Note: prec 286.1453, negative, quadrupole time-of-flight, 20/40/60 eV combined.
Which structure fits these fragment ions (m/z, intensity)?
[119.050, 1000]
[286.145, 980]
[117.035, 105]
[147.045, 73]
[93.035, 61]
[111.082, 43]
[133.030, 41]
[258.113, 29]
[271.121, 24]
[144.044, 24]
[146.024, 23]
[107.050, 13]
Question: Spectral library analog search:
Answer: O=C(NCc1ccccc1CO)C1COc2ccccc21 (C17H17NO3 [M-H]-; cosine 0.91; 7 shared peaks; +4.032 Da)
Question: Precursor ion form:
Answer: [M-H]-
Question: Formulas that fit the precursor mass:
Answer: C17H21NO3 (+1.5 ppm), C15H23F2NS (+2.3 ppm), C15H18FN5 (-7.1 ppm); 15 CHNOPSFCl formulas within 10 ppm
Question: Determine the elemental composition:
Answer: C17H21NO3
Question: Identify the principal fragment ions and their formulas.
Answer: 147.045 C9H7O2-, 119.050 C8H7O-, 117.035 C8H5O-, 111.082 C7H11O-, 93.035 C6H5O-
Question: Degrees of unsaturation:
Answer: 8
Question: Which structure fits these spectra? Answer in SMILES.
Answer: C1CC1(CNC(=O)C1COc2ccccc21)C1(O)CCC1
